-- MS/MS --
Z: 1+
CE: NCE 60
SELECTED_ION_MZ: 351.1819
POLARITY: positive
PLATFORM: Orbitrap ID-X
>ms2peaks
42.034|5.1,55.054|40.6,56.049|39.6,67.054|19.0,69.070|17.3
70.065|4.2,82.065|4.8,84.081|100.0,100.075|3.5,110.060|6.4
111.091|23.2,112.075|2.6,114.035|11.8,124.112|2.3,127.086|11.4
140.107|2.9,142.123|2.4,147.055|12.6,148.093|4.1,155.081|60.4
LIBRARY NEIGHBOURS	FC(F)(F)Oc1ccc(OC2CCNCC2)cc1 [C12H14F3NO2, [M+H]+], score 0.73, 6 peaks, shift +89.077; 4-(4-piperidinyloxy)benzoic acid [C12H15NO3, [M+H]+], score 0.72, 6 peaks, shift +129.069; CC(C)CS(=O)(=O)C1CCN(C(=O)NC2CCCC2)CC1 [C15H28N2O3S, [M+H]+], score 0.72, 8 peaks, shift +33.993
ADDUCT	[M+H]+
CANDIDATE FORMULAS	C16H27FO7 (+1.5 ppm), C17H23FN4O3 (-2.3 ppm), C12H26N6O4S (+2.9 ppm), C15H23ClN8 (+3.4 ppm), C15H22F4N4O (+4.7 ppm); 25 CHNOPSFCl formulas within 5 ppm
FORMULA	C17H23FN4O3
FRAGMENTS	155.081 C7H11N2O2+; 147.055 C8H7N2O+; 111.091 C6H11N2+; 84.081 C5H10N+; 69.070 C5H9+; 67.054 C5H7+; 56.049 C3H6N+; 55.054 C4H7+
SMILES	c1(F)cccnc1OC1CCN(C(=O)NC2CCCCNC2=O)CC1
